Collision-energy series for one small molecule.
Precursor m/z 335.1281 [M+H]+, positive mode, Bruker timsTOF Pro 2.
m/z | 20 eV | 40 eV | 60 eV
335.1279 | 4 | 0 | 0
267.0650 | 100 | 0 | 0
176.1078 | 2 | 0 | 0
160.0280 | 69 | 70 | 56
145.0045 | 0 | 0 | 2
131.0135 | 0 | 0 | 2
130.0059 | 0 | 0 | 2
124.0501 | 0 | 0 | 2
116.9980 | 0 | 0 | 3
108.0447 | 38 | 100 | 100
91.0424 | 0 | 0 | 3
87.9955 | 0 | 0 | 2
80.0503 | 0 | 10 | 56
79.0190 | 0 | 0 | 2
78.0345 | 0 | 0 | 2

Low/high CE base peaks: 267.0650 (C11H12ClN4O2+) / 108.0447 (C6H6NO+).
fragments	267.0650 C11H12ClN4O2+; 160.0280 C5H7ClN3O+; 108.0447 C6H6NO+; 80.0503 C5H6N+
formula	C16H19ClN4O2
smiles	C1CCC(Oc2ccc(CNc3cnn(C)c(=O)c3Cl)cn2)C1
